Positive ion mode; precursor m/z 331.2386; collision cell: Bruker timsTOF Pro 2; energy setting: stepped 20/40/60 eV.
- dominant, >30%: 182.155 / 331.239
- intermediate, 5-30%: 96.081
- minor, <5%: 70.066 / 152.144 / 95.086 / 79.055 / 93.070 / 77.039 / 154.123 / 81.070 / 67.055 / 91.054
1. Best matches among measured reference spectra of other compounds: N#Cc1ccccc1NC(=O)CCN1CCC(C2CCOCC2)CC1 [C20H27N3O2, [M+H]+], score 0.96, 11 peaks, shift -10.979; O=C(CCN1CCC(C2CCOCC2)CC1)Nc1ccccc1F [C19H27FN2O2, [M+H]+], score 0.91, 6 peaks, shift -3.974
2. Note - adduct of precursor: [M+H]+
3. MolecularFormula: C20H30N2O2
4. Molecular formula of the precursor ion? C20H31N2O2+
5. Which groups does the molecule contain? amide; tertiary amine; benzene ring; piperidine
6. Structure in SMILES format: CN(C(=O)CCN1CCC(C2CCOCC2)CC1)c1ccccc1
